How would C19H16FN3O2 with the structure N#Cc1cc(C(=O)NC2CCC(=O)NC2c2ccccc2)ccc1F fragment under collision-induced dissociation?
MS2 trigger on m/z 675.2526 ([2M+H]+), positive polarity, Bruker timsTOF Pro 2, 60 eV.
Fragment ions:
91.0535  3 (C7H7+); 129.0698  5 (C10H9+); 148.0196  100 (C8H3FNO+); 173.1076  28 (C11H13N2+); 174.0921  34; 303.0926  3 (C19H12FN2O+)
CCS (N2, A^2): 254.7
